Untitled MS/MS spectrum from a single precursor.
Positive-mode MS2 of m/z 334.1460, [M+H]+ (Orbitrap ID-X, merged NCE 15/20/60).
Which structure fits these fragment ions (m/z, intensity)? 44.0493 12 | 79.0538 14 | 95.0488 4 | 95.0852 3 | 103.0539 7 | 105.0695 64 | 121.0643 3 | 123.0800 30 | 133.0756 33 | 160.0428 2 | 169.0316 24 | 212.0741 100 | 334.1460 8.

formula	C18H23NO3S
smiles	Cc1cc(C)cc(OCCNS(=O)(=O)c2ccc(C)c(C)c2)c1
